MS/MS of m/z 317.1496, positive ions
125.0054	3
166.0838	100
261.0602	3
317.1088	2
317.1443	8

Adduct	[M+H]+
Neutral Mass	316.1423
Formula	C17H20N2O4
Groups	carboxylic acid; amide; benzene ring
Smiles	CC(=O)Nc1ccc(NC(=O)C2CC(C)=CCC2C(=O)O)cc1
Name	6-[(4-acetamidophenyl)carbamoyl]-4-methylcyclohex-3-ene-1-carboxylic acid
Instrument	Orbitrap ID-X
Collision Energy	NCE 30%
